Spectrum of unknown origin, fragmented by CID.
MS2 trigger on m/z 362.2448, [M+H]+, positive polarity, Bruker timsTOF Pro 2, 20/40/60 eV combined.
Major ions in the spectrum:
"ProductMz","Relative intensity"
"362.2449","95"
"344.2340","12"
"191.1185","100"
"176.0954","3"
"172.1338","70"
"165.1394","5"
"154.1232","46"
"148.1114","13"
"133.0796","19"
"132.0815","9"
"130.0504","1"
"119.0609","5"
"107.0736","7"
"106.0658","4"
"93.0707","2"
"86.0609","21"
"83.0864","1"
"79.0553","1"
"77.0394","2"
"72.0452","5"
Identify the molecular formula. C20H31N3O3
Contained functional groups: alcohol, urea, pyridine, morpholine
Inferred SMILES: CC(C)(C)c1ccncc1CNC(=O)N1CCOCC1C1CCCC1O
